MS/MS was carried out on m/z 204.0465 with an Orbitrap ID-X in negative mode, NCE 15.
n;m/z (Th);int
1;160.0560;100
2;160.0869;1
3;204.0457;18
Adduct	[M-H]-
Formula	C11H8FNO2
Precursor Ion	C11H7FNO2-
Fragments	160.0560 C10H7FN-
Smiles	Cc1nc2cc(F)ccc2cc1C(=O)O
